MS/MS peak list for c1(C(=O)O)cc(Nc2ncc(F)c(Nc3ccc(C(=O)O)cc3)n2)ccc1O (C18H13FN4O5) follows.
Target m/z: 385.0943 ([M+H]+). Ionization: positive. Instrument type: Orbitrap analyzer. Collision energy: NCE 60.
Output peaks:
	176.0621|30
	232.0519|18
	265.0885|18
	267.1042|41
	293.0838|29
	295.0995|22
	311.0943|100
	339.0890|70
